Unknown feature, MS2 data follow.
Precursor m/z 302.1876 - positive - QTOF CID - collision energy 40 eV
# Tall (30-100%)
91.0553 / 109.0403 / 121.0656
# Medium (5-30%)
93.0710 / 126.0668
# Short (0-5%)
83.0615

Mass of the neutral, [M+H]+ basis: 302.1876 - 1.0073 = 301.1803 Da
Tolerance 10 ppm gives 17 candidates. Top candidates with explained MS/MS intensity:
C14H24FN3O3 +0.5 ppm, 100%
C10H23N9S +2.0 ppm, 100%
C17H23N3O2 +4.3 ppm, 100%
C14H27N3O2S -6.9 ppm, 100%
C12H24ClN7 +7.1 ppm, 100%
Fragment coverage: C17H23N3O2 equals C10H23N9S. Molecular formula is C17H23N3O2 (+4.3 ppm, RDBE 8).
Fragment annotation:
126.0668 C5H8N3O+, loss of C12H16O
121.0656 C8H9O+, loss of C9H15N3O
109.0403 C5H5N2O+, loss of C12H19NO
93.0710 C7H9+, loss of C10H15N3O2
91.0553 C7H7+, loss of C10H17N3O2; benzyl/tropylium
83.0615 C4H7N2+, loss of C13H17NO2
Confirmed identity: N-[1-(2-methoxyphenyl)-3-methylbutan-2-yl]-1-methyl-1H-pyrazole-4-carboxamide, C17H23N3O2, COc1ccccc1CC(NC(=O)c1cnn(C)c1)C(C)C
Stereochemistry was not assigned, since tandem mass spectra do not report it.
